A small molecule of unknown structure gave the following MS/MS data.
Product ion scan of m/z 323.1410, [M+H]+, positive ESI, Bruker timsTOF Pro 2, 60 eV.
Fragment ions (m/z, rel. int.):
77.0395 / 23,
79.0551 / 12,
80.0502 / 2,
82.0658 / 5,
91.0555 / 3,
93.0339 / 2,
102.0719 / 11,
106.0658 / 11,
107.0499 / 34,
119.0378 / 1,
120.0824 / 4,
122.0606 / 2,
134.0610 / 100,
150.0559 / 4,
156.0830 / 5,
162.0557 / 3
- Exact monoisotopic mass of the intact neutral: 322.1329
- PRECURSOR_FORMULA: C16H20FN2O4+
- Product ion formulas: 156.0830 C8H11FNO+, 134.0610 C5H9FNO2+, 120.0824 C5H11FNO+, 106.0658 C4H9FNO+, 102.0719 C5H9FN+, 82.0658 C5H8N+
- Fragment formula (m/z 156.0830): C8H11FNO+
- What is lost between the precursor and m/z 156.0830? C8H9NO3
- Deduce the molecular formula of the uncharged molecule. C16H19FN2O4
- How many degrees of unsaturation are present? 8
- Key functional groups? amide, lactam, alcohol, benzene ring, pyrrolidine
- Putative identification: 4-{3-[(2S,4S)-4-fluoro-2-(hydroxymethyl)pyrrolidin-1-yl]-3-oxopropyl}-3,4-dihydro-2H-1,4-benzoxazin-3-one
- Can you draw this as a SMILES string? O=C1COc2ccccc2N1CCC(=O)N1CC(F)CC1CO
